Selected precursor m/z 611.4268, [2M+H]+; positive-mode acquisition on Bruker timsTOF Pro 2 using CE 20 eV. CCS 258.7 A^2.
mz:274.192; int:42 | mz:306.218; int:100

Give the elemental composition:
C17H27N3O2
What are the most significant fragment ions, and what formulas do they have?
306.218 C17H28N3O2+; 274.192 C16H24N3O+
Report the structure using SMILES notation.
COC(C(=O)NCC1CC1C1CCCCC1)c1cnn(C)c1
